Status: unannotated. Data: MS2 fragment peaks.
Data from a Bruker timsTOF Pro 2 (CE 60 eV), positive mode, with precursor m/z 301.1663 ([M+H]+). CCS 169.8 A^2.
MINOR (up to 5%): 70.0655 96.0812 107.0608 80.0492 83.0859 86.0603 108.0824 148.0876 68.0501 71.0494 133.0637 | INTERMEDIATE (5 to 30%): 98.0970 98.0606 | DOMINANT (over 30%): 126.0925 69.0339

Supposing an [M+H]+ ion, M works out to 301.1663 - 1.0073 = 300.1590 Da.
How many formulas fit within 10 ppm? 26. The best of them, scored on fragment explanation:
C16H20N4O2 +1.3 ppm, 100%
C13H21FN4O3 -2.5 ppm, 100%
C14H25N2O3P -4.2 ppm, 100%
C9H17FN10O +6.5 ppm, 100%
C13H24N4O2S -9.9 ppm, 100%
Fragment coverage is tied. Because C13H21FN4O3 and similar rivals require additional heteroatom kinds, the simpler C16H20N4O2 is chosen (+1.3 ppm; RDBE 9).
What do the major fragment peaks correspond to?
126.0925 C7H12NO+, loss of C9H9N3O
98.0970 C6H12N+, loss of C10H9N3O2
98.0606 C5H8NO+, loss of C11H13N3O
70.0655 C4H8N+, loss of C12H13N3O2; pyrrolinium (proline/pyrrolidine immonium)
69.0339 C4H5O+, loss of C12H16N4O
Verdict: CCC(C(=O)Nc1ccc2c(C)n[nH]c2c1)N1CCCC1=O (formula C16H20N4O2).
Alternative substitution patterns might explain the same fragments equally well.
